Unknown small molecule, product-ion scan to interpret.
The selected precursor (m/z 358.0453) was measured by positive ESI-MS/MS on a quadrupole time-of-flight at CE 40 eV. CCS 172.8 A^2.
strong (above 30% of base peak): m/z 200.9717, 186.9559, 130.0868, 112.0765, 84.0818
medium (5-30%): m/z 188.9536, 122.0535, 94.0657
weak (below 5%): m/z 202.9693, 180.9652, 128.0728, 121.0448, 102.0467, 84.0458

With [M+H]+ as the ion type, we get M = 358.0453 - 1.0073 = 357.0380.
The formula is C15H17BrFNO3 (+1.2 ppm, RDBE 7).
Fragments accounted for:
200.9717 C8H7BrF+, loss of C7H11NO3
186.9559 C7H5BrF+, loss of C8H13NO3
130.0868 C6H12NO2+, loss of C9H6BrFO
122.0535 C8H7F+, loss of C7H11BrNO3
121.0448 C8H6F+, loss of C7H12BrNO3
112.0765 C6H10NO+, loss of C9H8BrFO2
84.0818 C5H10N+, loss of C10H8BrFO3; tetrahydropyridinium (piperidine type)
The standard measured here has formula C15H17BrFNO3 and structure O=C(O)C1CCN(C(=O)CCc2ccc(Br)cc2F)CC1.
